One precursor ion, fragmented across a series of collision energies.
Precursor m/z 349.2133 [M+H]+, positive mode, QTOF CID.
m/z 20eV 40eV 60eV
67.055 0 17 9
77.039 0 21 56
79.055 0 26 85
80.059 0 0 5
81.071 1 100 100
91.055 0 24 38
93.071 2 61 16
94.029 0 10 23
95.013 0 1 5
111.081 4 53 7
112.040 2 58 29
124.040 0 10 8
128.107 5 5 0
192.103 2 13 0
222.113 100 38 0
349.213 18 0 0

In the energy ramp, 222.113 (C12H16NO3+) starts as the base peak and 81.071 (C6H9+) ends as it.
Q: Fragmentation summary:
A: 222.113 C12H16NO3+; 192.103 C11H14NO2+; 124.040 C6H6NO2+; 112.040 C5H6NO2+; 111.081 C7H11O+; 94.029 C5H4NO+; 93.071 C7H9+; 91.055 C7H7+
Q: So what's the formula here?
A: C19H28N2O4
Q: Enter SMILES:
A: O=C(NC1CC12CCOCC2)C1CC1C(=O)NC1CC12CCOCC2
